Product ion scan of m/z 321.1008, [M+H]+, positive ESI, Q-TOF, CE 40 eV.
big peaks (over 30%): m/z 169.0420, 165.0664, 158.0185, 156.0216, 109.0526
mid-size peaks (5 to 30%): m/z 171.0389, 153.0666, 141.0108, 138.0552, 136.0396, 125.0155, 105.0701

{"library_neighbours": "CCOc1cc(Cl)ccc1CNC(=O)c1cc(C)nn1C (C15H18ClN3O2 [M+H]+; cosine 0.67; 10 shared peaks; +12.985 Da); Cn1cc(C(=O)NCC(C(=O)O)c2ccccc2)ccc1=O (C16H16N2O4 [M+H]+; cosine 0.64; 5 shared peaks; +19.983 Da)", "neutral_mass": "320.0928", "formula": "C16H17ClN2O3", "fragments": "169.0420 C9H10ClO+, 165.0664 C8H9N2O2+, 156.0216 C7H7ClNO+, 153.0666 C7H9N2O2+, 136.0396 C7H6NO2+", "smiles": "CCOc1cc(Cl)ccc1CNC(=O)c1ccc(=O)n(C)c1", "name": "N-[(4-chloro-2-ethoxyphenyl)methyl]-1-methyl-6-oxo-1,6-dihydropyridine-3-carboxamide"}
